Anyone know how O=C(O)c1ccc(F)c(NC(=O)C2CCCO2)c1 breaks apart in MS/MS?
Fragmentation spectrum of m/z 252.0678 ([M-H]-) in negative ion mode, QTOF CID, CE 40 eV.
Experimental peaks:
above 30% of base peak: 114.055 [C5H8NO2-]	118.030 [C7H4NO-]	208.078 [C11H11FNO2-]	110.041 [C6H5FN-]	188.072 [C11H10NO2-]	89.027 [C6H3N-]	84.046 [C4H6NO-] | 5-30%: 90.036
CCS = 161.8
